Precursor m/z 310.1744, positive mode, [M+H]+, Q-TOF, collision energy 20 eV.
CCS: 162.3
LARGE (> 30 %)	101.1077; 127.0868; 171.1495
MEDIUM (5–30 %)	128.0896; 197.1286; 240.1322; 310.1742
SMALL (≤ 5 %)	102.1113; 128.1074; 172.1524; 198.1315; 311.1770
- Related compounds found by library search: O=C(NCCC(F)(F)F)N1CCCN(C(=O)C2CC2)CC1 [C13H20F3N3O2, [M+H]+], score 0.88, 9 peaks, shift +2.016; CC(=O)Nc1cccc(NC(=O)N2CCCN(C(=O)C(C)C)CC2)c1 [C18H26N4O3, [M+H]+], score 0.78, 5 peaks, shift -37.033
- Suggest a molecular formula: C13H22F3N3O2
- Annotated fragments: 240.1322 C9H17F3N3O+, 197.1286 C10H17N2O2+, 171.1495 C9H19N2O+, 128.1074 C7H14NO+, 127.0868 C6H11N2O+, 101.1077 C5H13N2+
- What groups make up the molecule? amide; urea; trifluoromethyl
- Give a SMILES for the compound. CC(C)C(=O)N1CCCN(C(=O)NC(C)C(F)(F)F)CC1
